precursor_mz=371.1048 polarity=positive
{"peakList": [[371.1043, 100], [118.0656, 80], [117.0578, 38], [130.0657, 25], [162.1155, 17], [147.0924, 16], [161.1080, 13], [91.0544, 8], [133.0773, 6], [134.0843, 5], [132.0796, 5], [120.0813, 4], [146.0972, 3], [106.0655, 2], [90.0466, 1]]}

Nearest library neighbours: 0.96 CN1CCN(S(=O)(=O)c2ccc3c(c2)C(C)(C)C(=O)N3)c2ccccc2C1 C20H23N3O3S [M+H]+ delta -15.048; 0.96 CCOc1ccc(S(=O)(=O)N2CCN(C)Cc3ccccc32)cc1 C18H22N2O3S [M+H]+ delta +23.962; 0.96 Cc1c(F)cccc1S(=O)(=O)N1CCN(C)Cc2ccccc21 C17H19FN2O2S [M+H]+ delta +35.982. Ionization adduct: [M+H]+. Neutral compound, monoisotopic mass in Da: 370.0963. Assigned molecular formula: C17H17F3N2O2S. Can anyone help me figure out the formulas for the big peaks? 162.1155 C10H14N2+; 134.0843 C8H10N2+; 118.0656 C8H8N+; 117.0578 C8H7N+; 91.0544 C7H7+. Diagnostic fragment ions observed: 91.0544 = benzyl/tropylium. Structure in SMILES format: c1(C(F)(F)F)ccccc1S(=O)(=O)N1CCN(C)Cc2ccccc21. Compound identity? 4-methyl-1-[2-(trifluoromethyl)benzenesulfonyl]-2,3,4,5-tetrahydro-1H-1,4-benzodiazepine. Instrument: Bruker timsTOF Pro 2. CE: stepped 20/40/60 eV. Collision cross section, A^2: 171.1.
